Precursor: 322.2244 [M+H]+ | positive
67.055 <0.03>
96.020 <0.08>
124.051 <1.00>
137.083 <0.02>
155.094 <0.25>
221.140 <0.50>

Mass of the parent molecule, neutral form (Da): 321.2165. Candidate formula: C16H27N5O2. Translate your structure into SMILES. CCn1ncc(C(=O)N(C)C2CCCC2N2CCC(OC)C2)n1. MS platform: Bruker timsTOF Pro 2. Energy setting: 40 eV. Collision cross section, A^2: 178.4.
